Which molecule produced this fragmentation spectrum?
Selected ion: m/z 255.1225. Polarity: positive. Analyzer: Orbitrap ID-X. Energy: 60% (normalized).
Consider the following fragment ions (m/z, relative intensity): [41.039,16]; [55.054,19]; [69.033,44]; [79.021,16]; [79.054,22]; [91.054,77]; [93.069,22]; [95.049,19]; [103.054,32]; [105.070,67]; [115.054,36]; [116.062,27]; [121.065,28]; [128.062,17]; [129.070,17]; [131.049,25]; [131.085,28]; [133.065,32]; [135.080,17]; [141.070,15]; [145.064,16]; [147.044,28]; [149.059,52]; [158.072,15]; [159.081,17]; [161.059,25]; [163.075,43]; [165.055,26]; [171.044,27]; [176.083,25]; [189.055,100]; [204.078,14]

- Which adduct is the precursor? [M+H]+
- PRECURSOR_FORMULA: C13H19O5+
- What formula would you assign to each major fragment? 189.055 C11H9O3+, 163.075 C10H11O2+, 149.059 C9H9O2+, 91.054 C7H7+, 69.033 C4H5O+
- Signature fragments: 121.065 = methoxybenzyl; 91.054 = benzyl/tropylium
- Which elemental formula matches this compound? C13H18O5
- What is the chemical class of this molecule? Organooxygen compounds / Carbonyl compounds
- NPClassifier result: Polyketides > Phloroglucinols > Acyl phloroglucinols
- Which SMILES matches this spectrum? CCCC(=O)c1c(OC)cc(O)c(CCO)c1O
- Identity: Phomalone
- Taxa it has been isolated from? Leptosphaeria etheridgei
